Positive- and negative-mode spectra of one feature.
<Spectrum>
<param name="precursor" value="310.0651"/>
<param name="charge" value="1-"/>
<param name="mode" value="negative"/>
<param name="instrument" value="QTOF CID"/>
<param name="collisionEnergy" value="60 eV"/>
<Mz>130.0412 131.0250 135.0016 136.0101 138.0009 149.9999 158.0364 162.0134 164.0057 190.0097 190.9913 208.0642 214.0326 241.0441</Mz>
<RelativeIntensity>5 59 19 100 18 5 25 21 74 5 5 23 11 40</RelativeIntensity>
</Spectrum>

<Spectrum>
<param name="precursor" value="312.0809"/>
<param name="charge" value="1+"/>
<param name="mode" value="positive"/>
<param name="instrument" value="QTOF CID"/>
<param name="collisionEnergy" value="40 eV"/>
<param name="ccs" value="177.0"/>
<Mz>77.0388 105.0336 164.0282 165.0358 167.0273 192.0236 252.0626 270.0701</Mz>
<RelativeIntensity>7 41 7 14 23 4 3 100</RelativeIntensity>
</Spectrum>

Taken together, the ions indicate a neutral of 311.0724 from 310.0651 as [M-H]-, 311.0736 from 312.0809 as [M+H]+.
1. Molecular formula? C16H13N3O2S
2. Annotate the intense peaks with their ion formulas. from the [M+H]+ precursor, 270.0701 C14H12N3OS+; 192.0236 C8H6N3OS+; 164.0282 C7H6N3S+; 105.0336 C7H5O+; 77.0388 C6H5+
3. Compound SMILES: CC(=O)Nc1nc2ccc(NC(=O)c3ccccc3)cc2s1
4. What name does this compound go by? N-(2-acetamido-1,3-benzothiazol-6-yl)benzamide
